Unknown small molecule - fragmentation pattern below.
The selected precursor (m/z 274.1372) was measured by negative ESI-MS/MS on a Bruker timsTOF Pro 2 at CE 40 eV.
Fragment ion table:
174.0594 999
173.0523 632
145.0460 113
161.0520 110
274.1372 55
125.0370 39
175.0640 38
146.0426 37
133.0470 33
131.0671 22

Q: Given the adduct [M-H]-, what is the neutral mass? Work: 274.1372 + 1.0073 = 275.1445 Da.
Accurate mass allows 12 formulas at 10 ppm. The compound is C15H18FN3O (+3.9 ppm, 8 rings plus double bonds).
With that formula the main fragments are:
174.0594 C10H7FN2-, loss of C5H10NO
173.0523 C10H6FN2-, loss of C5H11NO
161.0520 C9H6FN2-, loss of C6H11NO
146.0426 C9H5FN-, loss of C6H12N2O
Pretty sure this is Fc1ccc(-c2n[nH]cc2CNC2CCCOC2)cc1 - formula checks out as C15H18FN3O.
